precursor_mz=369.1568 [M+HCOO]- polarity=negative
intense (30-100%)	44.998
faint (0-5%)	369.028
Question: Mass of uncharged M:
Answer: 324.1586
Question: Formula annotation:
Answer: C18H20N4O2
Question: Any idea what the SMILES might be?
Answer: CNC(=O)C1CCCN(C(=O)c2cncnc2-c2ccccc2)C1
Question: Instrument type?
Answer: Orbitrap ID-X
Question: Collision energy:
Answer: NCE 15%
